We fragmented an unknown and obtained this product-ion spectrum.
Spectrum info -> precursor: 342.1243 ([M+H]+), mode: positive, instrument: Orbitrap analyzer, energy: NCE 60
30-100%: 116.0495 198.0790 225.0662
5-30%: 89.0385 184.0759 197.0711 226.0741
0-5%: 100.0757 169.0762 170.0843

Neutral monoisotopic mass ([M+H]+): 342.1243 - 1.0073 = 341.1170 Da
5 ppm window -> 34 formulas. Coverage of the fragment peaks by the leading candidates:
C18H16FN3O3 -1.6 ppm, 100%
C21H15N3O2 +1.7 ppm, 100%
C11H13F2N9O2 +2.9 ppm, 100%
Tied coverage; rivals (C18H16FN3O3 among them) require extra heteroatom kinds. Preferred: C21H15N3O2, +1.7 ppm, RDBE 16.
Fragment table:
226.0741 C13H10N2O2+, loss of C8H6N
225.0662 C13H9N2O2+, loss of C8H7N
198.0790 C12H10N2O+, loss of C9H6NO
197.0711 C12H9N2O+, loss of C9H7NO
184.0759 C12H10NO+, loss of C9H6N2O
116.0495 C8H6N+, loss of C13H10N2O2
89.0385 C7H5+, loss of C14H11N3O2
Each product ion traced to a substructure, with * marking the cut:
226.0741 *N1C(=O)c2cccnc2Oc2ccc(C)cc21
225.0662 *N1C(=O)c2cccnc2Oc2ccc(C)cc21
184.0759 *c1cc(C)ccc1Oc1ncccc1*
116.0495 *Cc1ccc(C#N)cc1
Note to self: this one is Cc1ccc2c(c1)N(Cc1ccc(C#N)cc1)C(=O)c1cccnc1O2, C21H15N3O2.
